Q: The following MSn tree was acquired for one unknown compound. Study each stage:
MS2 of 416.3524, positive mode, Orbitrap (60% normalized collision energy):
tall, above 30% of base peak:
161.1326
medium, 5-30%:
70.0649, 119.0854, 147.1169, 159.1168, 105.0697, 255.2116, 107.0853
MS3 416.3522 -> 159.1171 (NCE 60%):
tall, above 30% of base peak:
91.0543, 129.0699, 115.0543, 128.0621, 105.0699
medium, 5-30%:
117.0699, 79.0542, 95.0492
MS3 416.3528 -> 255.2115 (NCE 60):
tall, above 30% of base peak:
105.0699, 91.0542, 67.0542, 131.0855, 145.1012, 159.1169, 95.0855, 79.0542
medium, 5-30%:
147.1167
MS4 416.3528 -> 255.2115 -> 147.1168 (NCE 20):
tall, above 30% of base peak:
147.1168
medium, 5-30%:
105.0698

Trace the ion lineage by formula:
C27H46NO2+ -(C15H31NO2)-> C12H15+
C27H46NO2+ -(C8H19NO2)-> C19H27+ -(C8H12)-> C11H15+
- Adduct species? [M+H]+
- Composition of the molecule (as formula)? C27H45NO2
- Resolved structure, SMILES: CC1CCC2(NC1)OC1CC3C4CCC5CC(O)CCC5(C)C4CCC3(C)C1C2C
- Title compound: Tomatidine
- Family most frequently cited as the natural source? Solanaceae
